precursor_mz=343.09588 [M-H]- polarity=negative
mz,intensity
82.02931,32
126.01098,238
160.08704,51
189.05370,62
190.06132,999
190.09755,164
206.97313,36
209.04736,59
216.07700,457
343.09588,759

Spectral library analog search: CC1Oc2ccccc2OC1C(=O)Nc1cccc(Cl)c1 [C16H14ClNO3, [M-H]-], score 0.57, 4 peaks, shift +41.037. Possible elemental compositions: C17H17ClN4O2 (-2.5 ppm), C18H12N6O2 (+2.9 ppm), C14H17FN2O7 (+3.4 ppm), C10H22ClN4O5P (+4.4 ppm); 48 CHNOPSFCl formulas within 5 ppm. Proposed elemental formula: C17H17ClN4O2. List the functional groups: amide; urea; benzene ring; pyridine; aryl chloride. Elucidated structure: C1CN(CC(=O)NCc2cccnc2)C(=O)N1c1cccc(Cl)c1. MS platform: Orbitrap ID-X. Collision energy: 20% (normalized).
